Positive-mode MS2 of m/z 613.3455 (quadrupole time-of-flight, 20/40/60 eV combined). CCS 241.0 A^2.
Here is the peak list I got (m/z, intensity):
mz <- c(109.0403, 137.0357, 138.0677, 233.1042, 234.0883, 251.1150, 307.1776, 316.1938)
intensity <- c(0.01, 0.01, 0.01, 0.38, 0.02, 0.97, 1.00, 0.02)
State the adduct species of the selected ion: [2M+H]+
What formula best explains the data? C15H22N4O3
Precursor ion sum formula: C30H45N8O6+
MS2 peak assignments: 307.1776 C15H23N4O3+; 251.1150 C11H15N4O3+; 233.1042 C11H13N4O2+
Structure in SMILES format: COc1cc(C(=O)NCC2CC(=O)N(C(C)(C)C)C2)ncn1
